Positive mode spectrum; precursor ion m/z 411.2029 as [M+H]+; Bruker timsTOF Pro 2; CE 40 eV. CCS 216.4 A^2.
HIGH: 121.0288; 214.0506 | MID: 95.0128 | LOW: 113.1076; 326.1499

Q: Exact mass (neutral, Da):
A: 410.1954
Q: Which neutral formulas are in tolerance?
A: C12H30ClF3N8S (+0.4 ppm), C22H26N4O4 (+0.5 ppm), C22H34O3S2 (+1.7 ppm), C10H26F4N10OS (+2.0 ppm); 102 CHNOPSFCl formulas within 10 ppm
Q: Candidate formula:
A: C22H26N4O4
Q: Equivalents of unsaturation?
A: 12
Q: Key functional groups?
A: amide, tertiary amine, benzene ring, piperazine, furan
Q: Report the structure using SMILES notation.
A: CC(C(=O)NC1CC1)N1CCN(C(=O)c2ccc(NC(=O)c3ccco3)cc2)CC1
